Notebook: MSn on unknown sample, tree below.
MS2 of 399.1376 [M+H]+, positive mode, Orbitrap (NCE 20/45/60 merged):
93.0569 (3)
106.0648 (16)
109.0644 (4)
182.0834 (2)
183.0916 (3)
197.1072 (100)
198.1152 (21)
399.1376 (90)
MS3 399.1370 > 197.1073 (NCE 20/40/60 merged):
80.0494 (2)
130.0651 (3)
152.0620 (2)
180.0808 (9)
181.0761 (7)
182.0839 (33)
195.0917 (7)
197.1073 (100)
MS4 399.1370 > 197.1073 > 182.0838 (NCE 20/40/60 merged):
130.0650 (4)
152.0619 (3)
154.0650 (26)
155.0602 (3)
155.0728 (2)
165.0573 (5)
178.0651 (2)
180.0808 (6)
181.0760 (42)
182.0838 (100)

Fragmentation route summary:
C21H23N2O4S+ -(C8H10O4S)-> C13H13N2+ -(CH3)-> C12H10N2+
What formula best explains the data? C21H22N2O4S
Predicted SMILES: S(=O)(=O)(Nc1cccc(CCc2ccccn2)c1)c1cc(OC)ccc1OC
